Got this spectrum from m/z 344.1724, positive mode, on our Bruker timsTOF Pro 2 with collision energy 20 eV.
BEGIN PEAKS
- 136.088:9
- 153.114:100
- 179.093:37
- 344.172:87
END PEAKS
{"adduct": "[M+H]+", "formula": "C17H21N5O3", "fragments": "179.093 C8H11N4O+, 153.114 C7H13N4+, 136.088 C7H10N3+", "groups": "urea; benzene ring", "name": "1-[(2,3-dihydro-1,4-benzodioxin-2-yl)methyl]-3-({5H,6H,7H,8H-[1,2,4]triazolo[4,3-a]pyridin-3-yl}methyl)urea", "smiles": "O=C(NCc1nnc2n1CCCC2)NCC1COc2ccccc2O1"}
